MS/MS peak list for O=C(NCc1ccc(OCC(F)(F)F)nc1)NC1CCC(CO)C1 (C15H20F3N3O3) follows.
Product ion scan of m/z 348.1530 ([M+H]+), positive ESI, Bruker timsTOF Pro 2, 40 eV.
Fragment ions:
High (over 30%): 81.070, 190.048, 233.054 | Mid (5 to 30%): 79.054, 116.107, 133.040, 162.053, 178.048, 213.047 | Low (up to 5%): 77.039, 98.097, 150.044
Ion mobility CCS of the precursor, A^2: 182.3
